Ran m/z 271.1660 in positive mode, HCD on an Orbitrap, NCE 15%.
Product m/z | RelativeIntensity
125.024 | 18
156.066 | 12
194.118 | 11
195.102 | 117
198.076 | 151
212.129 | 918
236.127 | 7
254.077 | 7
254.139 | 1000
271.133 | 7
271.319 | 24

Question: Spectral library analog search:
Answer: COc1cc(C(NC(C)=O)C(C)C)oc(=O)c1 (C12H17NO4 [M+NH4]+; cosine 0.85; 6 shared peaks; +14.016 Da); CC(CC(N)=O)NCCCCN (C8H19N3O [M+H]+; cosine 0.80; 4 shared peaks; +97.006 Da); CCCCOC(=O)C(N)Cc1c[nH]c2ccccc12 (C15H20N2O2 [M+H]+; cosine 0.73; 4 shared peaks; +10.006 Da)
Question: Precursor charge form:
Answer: [M+NH4]+
Question: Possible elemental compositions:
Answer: C10H20FNO5 (-1.5 ppm), C14H15N5 (-2.3 ppm), C13H19NO4 (+3.0 ppm), C11H24FNS2 (-4.9 ppm); 5 CHNOPSFCl formulas within 5 ppm
Question: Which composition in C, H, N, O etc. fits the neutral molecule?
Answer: C13H19NO4
Question: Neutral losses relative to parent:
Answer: H3N (ammonia from the adduct) to 254.139
Question: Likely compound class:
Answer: Organoheterocyclic compounds > Pyrans > Pyranones and derivatives
Question: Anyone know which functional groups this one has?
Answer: amide, methoxy
Question: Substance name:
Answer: Campyrone A
Question: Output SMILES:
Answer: CCC(C)C(NC(C)=O)c1cc(OC)cc(=O)o1
